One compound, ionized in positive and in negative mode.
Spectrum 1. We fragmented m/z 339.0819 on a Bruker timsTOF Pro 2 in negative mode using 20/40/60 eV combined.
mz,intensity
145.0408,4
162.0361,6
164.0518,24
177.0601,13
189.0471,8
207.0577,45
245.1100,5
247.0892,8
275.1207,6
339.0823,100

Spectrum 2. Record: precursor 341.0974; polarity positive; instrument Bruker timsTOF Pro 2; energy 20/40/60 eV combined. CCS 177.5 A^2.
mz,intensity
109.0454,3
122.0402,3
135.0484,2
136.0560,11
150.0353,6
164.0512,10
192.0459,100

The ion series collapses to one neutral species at 340.0892 from 339.0819 as [M-H]-, 340.0901 from 341.0974 as [M+H]+.
1. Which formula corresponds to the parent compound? C15H17FN2O4S
2. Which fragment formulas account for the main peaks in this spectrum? from the [M+H]+ precursor, 192.0459 C10H7FNO2+; 164.0512 C9H7FNO+; 150.0353 C8H5FNO+; 136.0560 C8H7FN+
3. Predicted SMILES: CC1(NC(=O)c2cc3c(cc2F)NC(=O)CC3)CCS(=O)(=O)C1
